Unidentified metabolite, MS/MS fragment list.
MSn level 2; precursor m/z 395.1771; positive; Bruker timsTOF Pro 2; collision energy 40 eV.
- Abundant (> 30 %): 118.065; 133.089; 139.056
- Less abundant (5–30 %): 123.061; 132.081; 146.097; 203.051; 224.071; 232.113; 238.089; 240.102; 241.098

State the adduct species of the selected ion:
[M+H]+
Predicted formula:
C23H23FN2O3
Contained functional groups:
amide; alcohol; aniline nitrogen; benzene ring; furan; aryl fluoride
Structure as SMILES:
C(NC(=O)c1occc1CN1c2ccccc2CC1C)c1ccc(F)c(CO)c1
